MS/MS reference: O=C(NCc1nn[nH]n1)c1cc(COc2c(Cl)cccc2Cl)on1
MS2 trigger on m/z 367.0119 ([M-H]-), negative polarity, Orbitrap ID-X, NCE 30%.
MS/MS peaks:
41.998 7 CNO-, 124.026 16 C3H2N5O-, 160.956 100 C6H3Cl2O-, 178.006 2 C9H5ClNO-, 206.055 3 C7H6N6O2-
